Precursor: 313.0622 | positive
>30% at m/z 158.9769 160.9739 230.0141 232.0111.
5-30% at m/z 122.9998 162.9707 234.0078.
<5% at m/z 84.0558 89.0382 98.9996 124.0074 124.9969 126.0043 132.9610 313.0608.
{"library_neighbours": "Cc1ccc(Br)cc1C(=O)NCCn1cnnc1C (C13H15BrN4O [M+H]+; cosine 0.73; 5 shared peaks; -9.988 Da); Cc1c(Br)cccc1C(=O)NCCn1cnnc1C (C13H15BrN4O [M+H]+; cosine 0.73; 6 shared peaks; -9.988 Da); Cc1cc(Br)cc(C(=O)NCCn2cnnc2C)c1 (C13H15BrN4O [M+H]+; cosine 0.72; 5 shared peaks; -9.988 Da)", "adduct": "[M+H]+", "formula": "C13H14Cl2N4O", "smiles": "Cc1nncn1CCNC(=O)Cc1cc(Cl)ccc1Cl", "instrument": "Bruker timsTOF Pro 2", "collision_energy": "stepped 20/40/60 eV", "ccs": "164.0"}
